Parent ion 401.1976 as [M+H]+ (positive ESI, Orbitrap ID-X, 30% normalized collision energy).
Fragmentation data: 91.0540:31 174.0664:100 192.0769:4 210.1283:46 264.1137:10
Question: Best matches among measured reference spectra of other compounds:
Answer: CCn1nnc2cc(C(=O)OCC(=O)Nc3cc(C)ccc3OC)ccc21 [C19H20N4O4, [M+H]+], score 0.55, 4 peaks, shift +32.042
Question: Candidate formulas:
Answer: C24H24N4O2 (+1.0 ppm), C11H26ClF5N8 (+3.5 ppm), C11H29ClN10O2S (+4.8 ppm); 50 CHNOPSFCl formulas within 5 ppm
Question: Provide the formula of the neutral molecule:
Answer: C24H24N4O2
Question: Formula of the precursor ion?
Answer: C24H25N4O2+
Question: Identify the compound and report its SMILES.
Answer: O=C(CCc1nc2ncccc2[nH]1)N(Cc1ccccc1)CC(O)c1ccccc1
